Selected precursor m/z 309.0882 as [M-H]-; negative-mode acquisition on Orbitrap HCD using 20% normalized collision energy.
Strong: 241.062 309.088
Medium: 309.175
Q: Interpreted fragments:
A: 241.062 C13H9N2O3-
Q: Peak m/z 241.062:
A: C13H9N2O3-
Q: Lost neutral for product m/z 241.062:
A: C4H4O
Q: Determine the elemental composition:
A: C17H14N2O4
Q: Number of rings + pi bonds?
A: 12
Q: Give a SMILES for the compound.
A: c1ccc(C(=O)Nc2cc(NC(=O)c3ccco3)ccc2C)o1
Q: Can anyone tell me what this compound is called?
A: N-[5-(2-furoylamino)-2-methylphenyl]-2-furamide
